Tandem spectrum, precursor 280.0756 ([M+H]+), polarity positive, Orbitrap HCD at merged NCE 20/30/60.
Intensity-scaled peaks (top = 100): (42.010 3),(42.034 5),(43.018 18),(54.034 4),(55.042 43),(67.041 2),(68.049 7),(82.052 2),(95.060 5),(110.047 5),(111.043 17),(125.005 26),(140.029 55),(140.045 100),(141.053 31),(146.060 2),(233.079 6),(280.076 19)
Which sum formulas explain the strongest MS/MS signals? 141.053 C5H7N3O2+, 140.045 C5H6N3O2+, 140.029 C7H8OS+, 125.005 C6H5OS+, 111.043 C4H5N3O+. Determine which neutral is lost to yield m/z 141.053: C7H7OS. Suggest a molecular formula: C12H13N3O3S. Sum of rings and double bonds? 8. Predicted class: Imidazoles. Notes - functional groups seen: nitro; thioether; benzene ring; imidazole. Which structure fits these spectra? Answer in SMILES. CSc1ccc(OCc2ncc([N+](=O)[O-])n2C)cc1. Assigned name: Fexinidazole.
